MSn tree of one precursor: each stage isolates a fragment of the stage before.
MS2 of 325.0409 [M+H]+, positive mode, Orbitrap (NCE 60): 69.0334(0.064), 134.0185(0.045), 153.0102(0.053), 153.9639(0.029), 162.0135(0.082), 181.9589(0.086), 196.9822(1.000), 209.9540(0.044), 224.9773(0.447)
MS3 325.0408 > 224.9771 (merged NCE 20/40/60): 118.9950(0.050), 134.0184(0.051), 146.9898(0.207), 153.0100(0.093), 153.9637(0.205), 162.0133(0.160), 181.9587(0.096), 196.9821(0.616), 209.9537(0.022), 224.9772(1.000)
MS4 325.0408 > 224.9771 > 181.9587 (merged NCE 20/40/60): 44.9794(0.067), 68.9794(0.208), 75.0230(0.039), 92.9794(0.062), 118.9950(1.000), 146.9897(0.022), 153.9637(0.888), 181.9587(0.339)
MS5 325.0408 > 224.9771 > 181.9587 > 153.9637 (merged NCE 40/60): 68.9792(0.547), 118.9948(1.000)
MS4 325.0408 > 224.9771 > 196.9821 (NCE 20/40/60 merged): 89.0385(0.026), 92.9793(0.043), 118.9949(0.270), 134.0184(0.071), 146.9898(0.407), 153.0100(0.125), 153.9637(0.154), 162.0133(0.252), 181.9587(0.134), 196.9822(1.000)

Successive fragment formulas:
C14H14ClN2O3S+ -(C4H8N2O)-> C10H6ClO2S+ -(C2H3O)-> C8H3ClOS+ -(CO)-> C7H3ClS+
C14H14ClN2O3S+ -(C4H8N2O)-> C10H6ClO2S+ -(CO)-> C9H6ClOS+
FORMULA: C14H13ClN2O3S
CLASS: Organoheterocyclic compounds > Benzothiophenes > 1-benzothiophenes
SMILES: COc1ccc2c(Cl)c(C(=O)NNC(=O)C3CC3)sc2c1
